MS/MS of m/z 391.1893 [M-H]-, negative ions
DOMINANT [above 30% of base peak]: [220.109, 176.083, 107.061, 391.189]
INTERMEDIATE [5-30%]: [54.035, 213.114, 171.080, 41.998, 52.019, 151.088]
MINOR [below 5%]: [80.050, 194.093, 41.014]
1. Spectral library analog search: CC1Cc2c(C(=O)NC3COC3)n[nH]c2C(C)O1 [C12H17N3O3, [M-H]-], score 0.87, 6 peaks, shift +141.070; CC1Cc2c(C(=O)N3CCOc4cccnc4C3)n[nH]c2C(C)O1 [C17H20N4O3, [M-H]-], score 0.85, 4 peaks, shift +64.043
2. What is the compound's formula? C21H24N6O2
3. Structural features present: amide, benzene ring, pyrazole
4. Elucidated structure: c1cccc(Cc2nnc3n2CCN(C(=O)c2n[nH]c4c2CC(C)OC4C)C3)c1
5. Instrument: Orbitrap ID-X, MSn scans merged into one pseudo-MS2
6. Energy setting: stepped or merged NCE 20/30/40/60
